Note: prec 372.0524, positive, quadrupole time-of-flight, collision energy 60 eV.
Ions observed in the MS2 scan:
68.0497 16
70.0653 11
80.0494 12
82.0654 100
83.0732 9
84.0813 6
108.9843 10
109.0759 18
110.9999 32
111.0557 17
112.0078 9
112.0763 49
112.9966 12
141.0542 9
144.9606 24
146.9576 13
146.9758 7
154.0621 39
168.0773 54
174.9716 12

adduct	[M+H]+
neutral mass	371.0440
precursor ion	C15H16Cl2N3O4+
fragments	168.0773 C7H10N3O2+; 144.9606 C6H3Cl2+; 112.0763 C6H10NO+; 111.0557 C5H7N2O+; 110.9999 C6H4Cl+; 109.0759 C6H9N2+; 82.0654 C5H8N+; 68.0497 C4H6N+
formula	C15H15Cl2N3O4
rdbe	9
groups	amide, benzene ring, piperidine, aryl chloride
smiles	c1cc(Cl)cc(Cl)c1OCC(=O)N1CCC(c2n[nH]c(=O)o2)CC1
